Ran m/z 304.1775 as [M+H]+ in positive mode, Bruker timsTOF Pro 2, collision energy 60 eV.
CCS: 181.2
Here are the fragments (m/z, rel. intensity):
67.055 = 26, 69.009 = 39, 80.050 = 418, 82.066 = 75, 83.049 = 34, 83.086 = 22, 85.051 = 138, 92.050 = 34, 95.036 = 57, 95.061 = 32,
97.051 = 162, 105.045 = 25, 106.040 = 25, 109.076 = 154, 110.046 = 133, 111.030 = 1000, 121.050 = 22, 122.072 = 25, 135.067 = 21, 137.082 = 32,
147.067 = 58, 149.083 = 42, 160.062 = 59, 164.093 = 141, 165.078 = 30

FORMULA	C15H21N5O2
SMILES	N#CC1(C(=O)Nc2ncn(C3CCCCC3)n2)CCOCC1
